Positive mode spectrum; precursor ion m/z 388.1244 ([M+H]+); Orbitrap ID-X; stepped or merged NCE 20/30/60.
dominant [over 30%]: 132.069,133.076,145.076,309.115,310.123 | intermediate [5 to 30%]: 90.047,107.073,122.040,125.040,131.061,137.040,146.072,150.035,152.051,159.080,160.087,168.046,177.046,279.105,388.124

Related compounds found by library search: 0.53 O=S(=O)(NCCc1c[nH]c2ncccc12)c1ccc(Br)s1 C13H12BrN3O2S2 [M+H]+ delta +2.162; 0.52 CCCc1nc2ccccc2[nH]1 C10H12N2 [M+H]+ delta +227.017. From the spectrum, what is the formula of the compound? C18H18FN5O2S. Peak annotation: 310.123 C17H15FN4O+, 309.115 C17H14FN4O+, 279.105 C16H12FN4+, 160.087 C9H10N3+, 125.040 C7H6FO+. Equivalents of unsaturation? 12. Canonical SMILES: COc1cc(F)ccc1-c1ncnc(Nc2cccc(CS(C)(=N)=O)c2)n1. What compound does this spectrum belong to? Atuveciclib.
